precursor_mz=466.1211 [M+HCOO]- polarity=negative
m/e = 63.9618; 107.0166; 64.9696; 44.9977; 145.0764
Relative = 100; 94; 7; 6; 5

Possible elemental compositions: C20H24ClN3O3S (+0.5 ppm), C12H22F3N5O6S (-3.3 ppm), C18H29ClNO4PS (-3.4 ppm), C15H18F3N5O6 (+4.7 ppm); 97 CHNOPSFCl formulas within 5 ppm
Formula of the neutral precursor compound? C20H24ClN3O3S
Assign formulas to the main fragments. 107.0166 C3H7O2S-, 64.9696 HO2S-, 63.9618 O2S-
What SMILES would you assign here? CCCS(=O)(=O)N1CCCc2cc(NC(=O)NCc3ccc(Cl)cc3)ccc21
MS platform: Orbitrap ID-X
Collision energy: NCE 60
